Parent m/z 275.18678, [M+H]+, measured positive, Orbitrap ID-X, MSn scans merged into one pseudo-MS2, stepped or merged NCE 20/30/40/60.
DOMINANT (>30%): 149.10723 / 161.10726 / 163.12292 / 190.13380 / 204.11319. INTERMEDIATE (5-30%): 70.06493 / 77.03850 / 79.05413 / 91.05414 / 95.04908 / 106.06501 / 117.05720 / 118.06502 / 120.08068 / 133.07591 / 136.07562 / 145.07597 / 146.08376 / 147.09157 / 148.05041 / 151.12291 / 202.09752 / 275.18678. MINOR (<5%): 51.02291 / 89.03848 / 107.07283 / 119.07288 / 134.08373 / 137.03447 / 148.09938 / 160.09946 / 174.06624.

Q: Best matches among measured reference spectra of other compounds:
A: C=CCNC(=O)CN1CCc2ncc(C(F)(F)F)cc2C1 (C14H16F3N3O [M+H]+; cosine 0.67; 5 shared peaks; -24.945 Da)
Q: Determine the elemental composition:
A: C15H22N4O
Q: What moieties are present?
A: amide; tertiary amine; pyridine
Q: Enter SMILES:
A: C=CCNC(=O)CN1CCc2ccnc(N(C)C)c2C1
